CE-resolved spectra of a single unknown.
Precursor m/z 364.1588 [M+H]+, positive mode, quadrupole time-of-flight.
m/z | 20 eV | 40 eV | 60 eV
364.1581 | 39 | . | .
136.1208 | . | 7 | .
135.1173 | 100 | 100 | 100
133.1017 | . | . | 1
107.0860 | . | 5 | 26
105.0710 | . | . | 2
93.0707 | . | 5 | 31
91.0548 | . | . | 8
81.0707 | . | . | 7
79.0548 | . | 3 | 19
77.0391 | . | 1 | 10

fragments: 135.1173 C10H15+; 107.0860 C8H11+; 93.0707 C7H9+; 79.0548 C6H7+; 77.0391 C6H5+
formula: C19H25NO4S
smiles: CS(=O)(=O)c1ccc(OCC(=O)NC23CC4CC(CC(C4)C2)C3)cc1
